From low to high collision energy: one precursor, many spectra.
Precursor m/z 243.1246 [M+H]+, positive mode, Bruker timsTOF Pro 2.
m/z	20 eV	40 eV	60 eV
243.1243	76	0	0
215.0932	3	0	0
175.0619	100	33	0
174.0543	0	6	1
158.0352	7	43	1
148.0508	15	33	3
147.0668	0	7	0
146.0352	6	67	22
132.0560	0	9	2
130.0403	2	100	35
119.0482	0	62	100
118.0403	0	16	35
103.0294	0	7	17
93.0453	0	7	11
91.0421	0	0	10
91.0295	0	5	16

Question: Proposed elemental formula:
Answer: C13H14N4O
Question: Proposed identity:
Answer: 1-{pyrazolo[1,5-a]pyrazine-3-carbonyl}-1-azaspiro[3.3]heptane
Question: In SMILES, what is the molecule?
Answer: O=C(c1cnn2ccncc12)N1CCC12CCC2
